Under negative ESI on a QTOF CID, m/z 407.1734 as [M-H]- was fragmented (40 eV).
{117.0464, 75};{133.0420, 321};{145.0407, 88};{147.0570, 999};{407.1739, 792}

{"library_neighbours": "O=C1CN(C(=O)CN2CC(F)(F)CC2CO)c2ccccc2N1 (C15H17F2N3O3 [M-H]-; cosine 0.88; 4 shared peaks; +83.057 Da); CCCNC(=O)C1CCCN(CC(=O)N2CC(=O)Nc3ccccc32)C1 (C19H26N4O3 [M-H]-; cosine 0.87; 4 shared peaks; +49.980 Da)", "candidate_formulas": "C22H24N4O4 (+2.3 ppm), C12H22F2N10O4 (+3.2 ppm), C14H29ClN8O2S (-3.9 ppm), C11H30Cl2N8O4 (+9.7 ppm); 127 CHNOPSFCl formulas within 10 ppm", "formula": "C22H24N4O4", "smiles": "O=C1CN(C(=O)CN2CCN(Cc3ccc4c(c3)OCO4)CC2)c2ccccc2N1", "name": "4-(2-{4-[(1,3-dioxaindan-5-yl)methyl]piperazin-1-yl}acetyl)-1,2,3,4-tetrahydroquinoxalin-2-one"}
